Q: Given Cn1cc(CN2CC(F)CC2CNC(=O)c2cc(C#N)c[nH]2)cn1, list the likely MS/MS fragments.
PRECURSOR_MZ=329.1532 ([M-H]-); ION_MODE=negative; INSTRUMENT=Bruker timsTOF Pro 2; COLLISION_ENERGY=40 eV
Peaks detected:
(90.0225,58); (91.0306,62) (C5H3N2-); (104.0387,5); (118.0170,100); (134.0356,5) (C6H4N3O-); (146.0374,4) (C7H4N3O-); (147.0436,94); (307.1289,4); (309.1481,11) (C16H17N6O-); (329.1525,9) (C16H18FN6O-)
